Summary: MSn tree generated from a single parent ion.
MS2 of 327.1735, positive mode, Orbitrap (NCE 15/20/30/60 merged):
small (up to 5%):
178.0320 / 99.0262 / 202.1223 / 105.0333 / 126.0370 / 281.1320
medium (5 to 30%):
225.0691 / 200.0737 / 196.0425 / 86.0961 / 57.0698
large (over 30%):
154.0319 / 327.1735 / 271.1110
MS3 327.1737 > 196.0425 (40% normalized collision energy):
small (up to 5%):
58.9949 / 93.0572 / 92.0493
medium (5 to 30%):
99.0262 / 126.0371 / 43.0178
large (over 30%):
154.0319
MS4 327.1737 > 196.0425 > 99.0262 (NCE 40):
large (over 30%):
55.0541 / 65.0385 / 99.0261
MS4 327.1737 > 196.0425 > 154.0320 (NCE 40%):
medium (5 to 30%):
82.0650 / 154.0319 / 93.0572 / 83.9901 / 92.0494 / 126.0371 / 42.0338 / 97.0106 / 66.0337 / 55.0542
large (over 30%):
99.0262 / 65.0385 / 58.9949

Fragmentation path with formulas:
C16H27N2O3S+ -(C7H17NO)-> C9H10NO2S+ -(C2H2O)-> C7H8NOS+
Anyone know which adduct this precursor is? [M+H]+
Which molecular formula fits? C16H26N2O3S
Propose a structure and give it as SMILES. CCOC(=O)c1cc(CC)sc1NC(=O)CCNC(C)(C)C
